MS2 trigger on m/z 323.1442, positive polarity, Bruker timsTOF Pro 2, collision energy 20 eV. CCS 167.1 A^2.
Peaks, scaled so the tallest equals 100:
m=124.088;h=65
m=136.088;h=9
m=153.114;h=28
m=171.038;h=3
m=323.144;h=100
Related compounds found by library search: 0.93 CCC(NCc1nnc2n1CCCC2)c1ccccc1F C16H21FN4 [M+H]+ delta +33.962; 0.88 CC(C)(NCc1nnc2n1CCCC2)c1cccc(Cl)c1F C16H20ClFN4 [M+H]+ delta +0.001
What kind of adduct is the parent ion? [M+H]+
Candidate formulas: C8H18F4N6O3 (-2.3 ppm), C16H20ClFN4 (+2.7 ppm), C14H24F2N2S2 (+6.3 ppm), C15H24ClFO4 (+6.9 ppm), C8H21F3N6O2S (-9.2 ppm); 42 CHNOPSFCl formulas within 10 ppm
MolecularFormula: C16H20ClFN4
Substructure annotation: secondary amine; benzene ring; aryl fluoride; aryl chloride
Q: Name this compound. [1-(3-chloro-2-fluorophenyl)propyl]({5H,6H,7H,8H-[1,2,4]triazolo[4,3-a]pyridin-3-yl}methyl)amine
Give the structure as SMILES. CCC(NCc1nnc2n1CCCC2)c1cccc(Cl)c1F
